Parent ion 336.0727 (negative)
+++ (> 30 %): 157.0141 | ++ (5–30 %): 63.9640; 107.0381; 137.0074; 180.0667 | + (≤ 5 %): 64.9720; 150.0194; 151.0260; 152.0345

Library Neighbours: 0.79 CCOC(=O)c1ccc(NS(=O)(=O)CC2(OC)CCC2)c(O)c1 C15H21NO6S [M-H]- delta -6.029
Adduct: [M-H]-
Neutral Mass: 337.0796
Formula: C13H17F2NO5S
Fragments: 180.0667 C9H10NO3-; 157.0141 C4H7F2O2S-; 137.0074 C4H6FO2S-; 107.0381 C6H5NO-; 64.9720 HO2S-; 63.9640 O2S-
Smiles: CCOC(=O)c1ccc(NS(=O)(=O)CCC(C)(F)F)c(O)c1
Instrument: Bruker timsTOF Pro 2
Collision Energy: 40 eV
Ccs: 174.3
